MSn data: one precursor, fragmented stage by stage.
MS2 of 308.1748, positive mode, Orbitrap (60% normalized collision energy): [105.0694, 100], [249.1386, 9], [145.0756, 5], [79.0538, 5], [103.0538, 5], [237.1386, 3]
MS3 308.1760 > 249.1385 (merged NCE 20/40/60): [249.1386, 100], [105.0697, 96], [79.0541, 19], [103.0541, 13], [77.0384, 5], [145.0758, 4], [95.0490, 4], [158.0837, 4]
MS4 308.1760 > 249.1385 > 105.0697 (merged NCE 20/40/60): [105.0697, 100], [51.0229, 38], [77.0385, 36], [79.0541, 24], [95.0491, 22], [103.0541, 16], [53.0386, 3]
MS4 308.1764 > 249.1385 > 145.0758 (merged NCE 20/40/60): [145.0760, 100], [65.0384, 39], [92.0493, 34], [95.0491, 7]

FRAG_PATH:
C19H22N3O+ -(C2H5NO)-> C17H17N2+ -(C9H8N2)-> C8H9+
C19H22N3O+ -(C2H5NO)-> C17H17N2+ -(C8H8)-> C9H9N2+
Q: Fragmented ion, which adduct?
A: [M+H]+
Q: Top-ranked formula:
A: C19H21N3O
Q: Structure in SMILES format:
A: CC(=O)NCCc1nc2ccccc2n1CCc1ccccc1
